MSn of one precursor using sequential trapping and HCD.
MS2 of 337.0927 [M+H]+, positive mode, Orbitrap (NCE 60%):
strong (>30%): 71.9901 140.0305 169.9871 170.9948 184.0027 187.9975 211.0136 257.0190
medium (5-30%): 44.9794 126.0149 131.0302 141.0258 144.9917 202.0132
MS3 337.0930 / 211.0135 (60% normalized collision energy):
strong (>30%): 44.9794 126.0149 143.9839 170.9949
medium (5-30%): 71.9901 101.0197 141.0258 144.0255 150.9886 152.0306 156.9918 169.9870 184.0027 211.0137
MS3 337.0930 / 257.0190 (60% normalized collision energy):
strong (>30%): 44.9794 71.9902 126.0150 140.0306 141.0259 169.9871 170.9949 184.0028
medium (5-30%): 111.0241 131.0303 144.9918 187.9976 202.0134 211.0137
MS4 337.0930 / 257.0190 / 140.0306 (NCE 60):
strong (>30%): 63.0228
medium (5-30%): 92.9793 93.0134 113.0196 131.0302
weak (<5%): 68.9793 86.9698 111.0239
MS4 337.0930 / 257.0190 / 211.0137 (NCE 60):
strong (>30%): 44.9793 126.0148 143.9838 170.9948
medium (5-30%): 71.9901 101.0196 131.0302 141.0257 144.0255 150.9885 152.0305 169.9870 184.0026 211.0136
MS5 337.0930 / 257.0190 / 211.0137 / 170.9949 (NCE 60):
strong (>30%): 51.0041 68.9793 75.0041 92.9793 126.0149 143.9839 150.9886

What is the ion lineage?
C15H15F2N4OS+, minus C6H10N2O gives C9H5F2N2S+
Question: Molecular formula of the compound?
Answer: C15H14F2N4OS
Question: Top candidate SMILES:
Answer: CC(C#N)CN(C)C(=O)c1csc(Nc2cc(F)cc(F)c2)n1
